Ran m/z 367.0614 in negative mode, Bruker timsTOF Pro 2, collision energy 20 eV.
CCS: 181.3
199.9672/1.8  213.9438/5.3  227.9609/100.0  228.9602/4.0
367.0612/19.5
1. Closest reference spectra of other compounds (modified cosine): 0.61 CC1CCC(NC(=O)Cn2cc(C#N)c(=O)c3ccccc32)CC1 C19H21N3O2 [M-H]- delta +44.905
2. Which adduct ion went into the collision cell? [M-H]-
3. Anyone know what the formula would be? C17H18Cl2N2O3
4. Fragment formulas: 227.9609 C9H4Cl2NO2-, 213.9438 C8H2Cl2NO2-
5. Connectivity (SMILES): CC1CCC(NC(=O)CN2C(=O)c3cc(Cl)c(Cl)cc3C2=O)CC1
6. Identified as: 2-(5,6-dichloro-1,3-dioxo-2,3-dihydro-1H-isoindol-2-yl)-N-(4-methylcyclohexyl)acetamide
